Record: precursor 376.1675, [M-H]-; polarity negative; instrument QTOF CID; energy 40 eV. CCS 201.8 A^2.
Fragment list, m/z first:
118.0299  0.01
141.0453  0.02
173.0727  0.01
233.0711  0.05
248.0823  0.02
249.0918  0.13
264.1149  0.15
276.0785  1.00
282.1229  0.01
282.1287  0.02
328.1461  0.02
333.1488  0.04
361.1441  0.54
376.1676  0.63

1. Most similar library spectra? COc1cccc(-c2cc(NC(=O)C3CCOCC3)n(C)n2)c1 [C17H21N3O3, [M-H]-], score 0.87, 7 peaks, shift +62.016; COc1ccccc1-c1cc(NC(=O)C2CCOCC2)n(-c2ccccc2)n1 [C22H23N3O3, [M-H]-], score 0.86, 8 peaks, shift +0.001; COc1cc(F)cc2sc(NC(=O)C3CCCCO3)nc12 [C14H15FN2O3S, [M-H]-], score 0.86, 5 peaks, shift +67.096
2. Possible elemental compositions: C10H26F2N7O4P (-1.1 ppm), C11H26ClF2N7O3 (-1.6 ppm), C22H23N3O3 (+2.2 ppm); 73 CHNOPSFCl formulas within 10 ppm
3. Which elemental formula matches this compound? C22H23N3O3
4. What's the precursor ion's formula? C22H22N3O3-
5. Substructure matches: amide; methoxy; benzene ring; pyrazole
6. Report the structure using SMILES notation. COc1cccc(-c2cc(NC(=O)C3CCOCC3)n(-c3ccccc3)n2)c1
